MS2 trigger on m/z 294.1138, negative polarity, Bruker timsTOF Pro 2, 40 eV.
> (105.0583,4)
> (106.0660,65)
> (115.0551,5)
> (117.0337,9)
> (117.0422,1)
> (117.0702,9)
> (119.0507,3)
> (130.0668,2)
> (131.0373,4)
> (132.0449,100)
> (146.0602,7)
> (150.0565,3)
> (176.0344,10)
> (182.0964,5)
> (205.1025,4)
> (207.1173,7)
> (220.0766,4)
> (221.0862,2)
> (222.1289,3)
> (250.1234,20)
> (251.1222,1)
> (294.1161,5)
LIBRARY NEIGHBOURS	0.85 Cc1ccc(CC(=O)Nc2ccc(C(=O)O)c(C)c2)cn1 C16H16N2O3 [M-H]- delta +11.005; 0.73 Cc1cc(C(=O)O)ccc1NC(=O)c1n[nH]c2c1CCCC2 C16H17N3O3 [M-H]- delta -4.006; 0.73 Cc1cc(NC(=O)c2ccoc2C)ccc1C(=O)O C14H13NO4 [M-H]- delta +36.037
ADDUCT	[M-H]-
FORMULA	C18H17NO3
FRAGMENTS	250.1234 C17H16NO-; 176.0344 C9H6NO3-; 132.0449 C8H6NO-; 117.0337 C8H5O-; 106.0660 C7H8N-
NEUTRAL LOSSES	CO2 (carbon dioxide) to 250.1234
SMILES	Cc1cc(NC(=O)C2(c3ccccc3)CC2)ccc1C(=O)O
NAME	2-methyl-4-(1-phenylcyclopropaneamido)benzoic acid
